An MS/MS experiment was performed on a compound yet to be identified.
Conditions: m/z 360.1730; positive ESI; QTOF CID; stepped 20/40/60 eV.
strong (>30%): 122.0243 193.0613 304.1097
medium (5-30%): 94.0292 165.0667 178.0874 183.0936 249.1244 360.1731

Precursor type [M+H]+; M(neutral) = 360.1730 - 1.0073 = 359.1657 Da.
Of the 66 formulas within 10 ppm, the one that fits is C19H22FN3O3 (+3.4 ppm, RDBE 10).
Diagnostic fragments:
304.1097 C15H15FN3O3+, loss of butene (C4H8)
249.1244 C13H17N2O3+, loss of C6H6FN
193.0613 C9H9N2O3+, loss of C10H14FN
183.0936 C9H12FN2O+, loss of C10H11NO2
94.0292 C5H4NO+, loss of C14H19FN2O2
Fragment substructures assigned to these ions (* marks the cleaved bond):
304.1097 *Oc1ccc(C(=O)N(C)CC(=O)Nc2ccc(F)cc2)cn1
249.1244 *C(=O)CN(C)C(=O)c1ccc(OCC(C)C)nc1
193.0613 *Oc1ccc(C(=O)N(C)CC(*)=O)cn1
183.0936 *N(C)CC(=O)Nc1ccc(F)cc1
Our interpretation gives N-(4-fluorophenyl)-2-{N-methyl-1-[6-(2-methylpropoxy)pyridin-3-yl]formamido}acetamide (C19H22FN3O3): CN(CC(=O)Nc1ccc(F)cc1)C(=O)c1ccc(OCC(C)C)nc1
